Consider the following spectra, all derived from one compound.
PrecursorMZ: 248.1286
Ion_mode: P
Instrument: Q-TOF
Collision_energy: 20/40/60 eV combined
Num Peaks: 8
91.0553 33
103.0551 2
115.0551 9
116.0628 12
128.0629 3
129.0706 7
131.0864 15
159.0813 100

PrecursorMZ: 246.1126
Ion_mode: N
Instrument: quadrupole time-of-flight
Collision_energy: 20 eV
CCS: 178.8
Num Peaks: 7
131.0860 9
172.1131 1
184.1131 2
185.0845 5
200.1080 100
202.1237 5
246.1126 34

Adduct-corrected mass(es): 247.1213 from 248.1286 as [M+H]+, 247.1199 from 246.1126 as [M-H]-.
formula: C14H17NO3
fragments: from the [M-H]- precursor, 202.1237 C13H16NO-, 200.1080 C13H14NO-, 185.0845 C12H11NO-, 131.0860 C10H11-
name: 2-[N-methyl-1-(5,6,7,8-tetrahydronaphthalen-2-yl)formamido]acetic acid
smiles: CN(CC(=O)O)C(=O)c1ccc2c(c1)CCCC2
